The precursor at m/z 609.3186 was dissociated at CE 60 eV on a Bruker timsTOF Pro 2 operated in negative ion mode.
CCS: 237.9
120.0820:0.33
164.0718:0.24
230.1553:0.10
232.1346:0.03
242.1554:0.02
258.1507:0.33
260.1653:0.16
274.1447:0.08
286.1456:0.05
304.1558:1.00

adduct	[2M-H]-
formula	C17H23NO4
groups	carboxylic acid, amide, benzene ring
smiles	CC(C)C1OCCC1C(=O)Nc1cccc(CCC(=O)O)c1
